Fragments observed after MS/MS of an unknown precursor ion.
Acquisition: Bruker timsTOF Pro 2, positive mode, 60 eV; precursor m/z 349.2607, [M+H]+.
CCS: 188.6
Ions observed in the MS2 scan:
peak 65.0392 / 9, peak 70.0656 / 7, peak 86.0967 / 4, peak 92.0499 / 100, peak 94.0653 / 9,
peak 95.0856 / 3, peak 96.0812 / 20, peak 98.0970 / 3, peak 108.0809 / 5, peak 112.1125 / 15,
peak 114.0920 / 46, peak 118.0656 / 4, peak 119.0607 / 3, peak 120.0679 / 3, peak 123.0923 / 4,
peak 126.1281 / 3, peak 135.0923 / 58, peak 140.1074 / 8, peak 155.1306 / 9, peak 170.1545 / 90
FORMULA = C19H32N4O2
SMILES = n1cccc(CNC(=O)C(C(C)C)N2CC(C)OC(C)C2)c1N(C)C
